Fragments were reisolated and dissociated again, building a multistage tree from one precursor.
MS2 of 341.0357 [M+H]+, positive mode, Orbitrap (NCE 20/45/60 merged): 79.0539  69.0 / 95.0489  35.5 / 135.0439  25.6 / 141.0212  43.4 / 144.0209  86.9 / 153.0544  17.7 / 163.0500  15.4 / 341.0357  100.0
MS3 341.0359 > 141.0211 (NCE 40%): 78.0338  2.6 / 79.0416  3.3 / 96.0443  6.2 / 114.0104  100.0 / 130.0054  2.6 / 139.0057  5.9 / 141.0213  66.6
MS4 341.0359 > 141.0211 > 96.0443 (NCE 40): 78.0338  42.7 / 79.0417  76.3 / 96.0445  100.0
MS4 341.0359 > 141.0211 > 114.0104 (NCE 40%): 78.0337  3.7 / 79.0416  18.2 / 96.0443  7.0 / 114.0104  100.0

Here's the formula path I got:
C14H14ClN2O4S+ -(C8H8O4S)-> C6H6ClN2+ -(CHN)-> C5H5ClN+
What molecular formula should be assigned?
C14H13ClN2O4S
Annotation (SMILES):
Cc1cc(S(=O)(=O)NCc2cc(Cl)ccn2)ccc1C(=O)O
